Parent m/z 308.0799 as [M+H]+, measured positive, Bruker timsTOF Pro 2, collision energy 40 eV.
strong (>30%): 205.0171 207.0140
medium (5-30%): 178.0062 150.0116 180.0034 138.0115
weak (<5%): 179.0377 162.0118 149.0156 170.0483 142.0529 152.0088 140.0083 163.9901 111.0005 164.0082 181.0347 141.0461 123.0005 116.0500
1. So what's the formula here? C14H14ClN3O3
2. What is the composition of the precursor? C14H15ClN3O3+
3. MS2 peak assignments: 205.0171 C10H6ClN2O+, 179.0377 C9H8ClN2+, 162.0118 C9H5ClN+, 142.0529 C9H6N2+
4. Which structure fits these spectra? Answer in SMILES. COC(=O)C(C)NC(=O)c1c[nH]nc1-c1ccccc1Cl
